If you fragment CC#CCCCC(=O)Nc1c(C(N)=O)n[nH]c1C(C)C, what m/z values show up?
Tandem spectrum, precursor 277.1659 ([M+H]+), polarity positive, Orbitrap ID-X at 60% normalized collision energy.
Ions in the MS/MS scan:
m/z	Intensity [%]
53.0386	7
55.0179	12
70.0651	12
79.0542	22
81.0699	13
152.0820	16
170.0926	100
200.1184	13
